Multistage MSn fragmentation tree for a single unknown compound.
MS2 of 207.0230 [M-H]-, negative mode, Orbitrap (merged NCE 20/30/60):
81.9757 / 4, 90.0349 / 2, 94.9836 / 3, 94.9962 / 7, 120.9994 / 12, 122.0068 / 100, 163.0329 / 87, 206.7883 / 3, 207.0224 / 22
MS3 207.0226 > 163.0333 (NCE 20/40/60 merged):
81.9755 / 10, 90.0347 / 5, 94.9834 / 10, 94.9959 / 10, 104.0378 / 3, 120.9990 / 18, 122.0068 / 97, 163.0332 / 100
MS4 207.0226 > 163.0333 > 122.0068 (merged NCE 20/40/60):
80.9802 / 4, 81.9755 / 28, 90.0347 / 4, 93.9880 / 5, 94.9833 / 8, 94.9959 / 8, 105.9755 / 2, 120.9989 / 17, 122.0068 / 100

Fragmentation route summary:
C9H7N2O2S- -(CO2)-> C8H7N2S- -(C2H3N)-> C6H4NS-
- Molecular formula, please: C9H8N2O2S
- 2D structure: Cc1nc(-c2c[nH]c(C(=O)O)c2)cs1
